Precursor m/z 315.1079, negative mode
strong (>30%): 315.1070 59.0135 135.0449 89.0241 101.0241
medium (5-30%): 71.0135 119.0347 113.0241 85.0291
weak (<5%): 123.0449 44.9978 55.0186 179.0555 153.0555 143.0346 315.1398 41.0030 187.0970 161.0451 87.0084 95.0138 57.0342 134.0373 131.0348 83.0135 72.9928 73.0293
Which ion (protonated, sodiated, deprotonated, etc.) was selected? [M-H]-
Formula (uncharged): C14H20O8
Which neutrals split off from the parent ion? C6H12O6 (a hexose) to 135.0449
To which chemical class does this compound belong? Organic oxygen compounds > Organooxygen compounds > Carbohydrates and carbohydrate conjugates
Elucidated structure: OCC1OC(OCCc2ccc(O)c(O)c2)C(O)C(O)C1O
What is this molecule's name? dopaol beta-D-glucoside
Which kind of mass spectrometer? Orbitrap ID-X
Energy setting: merged NCE 20/30/60
